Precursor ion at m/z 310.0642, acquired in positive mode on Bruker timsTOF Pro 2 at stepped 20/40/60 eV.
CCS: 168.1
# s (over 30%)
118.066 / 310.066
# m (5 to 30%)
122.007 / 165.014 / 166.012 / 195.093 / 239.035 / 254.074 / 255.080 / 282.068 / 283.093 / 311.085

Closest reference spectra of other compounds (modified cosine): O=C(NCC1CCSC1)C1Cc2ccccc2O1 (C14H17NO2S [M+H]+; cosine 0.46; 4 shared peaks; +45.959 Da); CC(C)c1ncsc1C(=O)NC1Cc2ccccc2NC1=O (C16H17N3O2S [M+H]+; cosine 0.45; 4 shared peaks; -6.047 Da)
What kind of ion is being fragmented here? [M+H]+
Formula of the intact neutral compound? C16H11N3O2S
Proposed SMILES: n12nc(-c3ccc(C)cc3)nc1sc(=Cc1ccco1)c2=O
Which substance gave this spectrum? 5-[(furan-2-yl)methylidene]-2-(4-methylphenyl)-5H,6H-[1,2,4]triazolo[3,2-b][1,3]thiazol-6-one
